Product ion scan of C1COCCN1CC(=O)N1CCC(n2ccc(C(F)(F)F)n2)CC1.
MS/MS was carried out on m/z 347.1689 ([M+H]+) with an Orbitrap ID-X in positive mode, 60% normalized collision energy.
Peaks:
peak_mz, Abund, Annotation
56.049, 0.07, C3H6N+
70.065, 0.10, C4H8N+
72.080, 0.04, C4H10N+
100.075, 1.00, C5H10NO+
